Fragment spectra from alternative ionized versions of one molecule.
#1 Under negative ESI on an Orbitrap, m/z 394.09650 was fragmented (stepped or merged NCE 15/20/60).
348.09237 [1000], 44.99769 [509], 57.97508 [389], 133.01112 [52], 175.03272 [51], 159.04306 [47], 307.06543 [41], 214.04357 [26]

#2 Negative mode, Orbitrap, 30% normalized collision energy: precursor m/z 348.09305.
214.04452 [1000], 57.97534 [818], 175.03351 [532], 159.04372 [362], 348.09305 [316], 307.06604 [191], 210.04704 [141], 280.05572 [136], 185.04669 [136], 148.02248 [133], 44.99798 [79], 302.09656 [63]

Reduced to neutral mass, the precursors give 349.0983 from 394.09650 as [M+HCOO]-, 349.1003 from 348.09305 as [M-H]-.
Formula:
C18H15N5OS
Fragmentation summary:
from the [M-H]- precursor, 214.04452 C11H8N3S-
State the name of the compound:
N-({2-METHYL-6-PHENYLIMIDAZO[2,1-B][1,3,4]THIADIAZOL-5-YL}METHYL)PYRIDINE-3-CARBOXAMIDE
Structural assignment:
Cc1nn2c(CNC(=O)c3cccnc3)c(-c3ccccc3)nc2s1
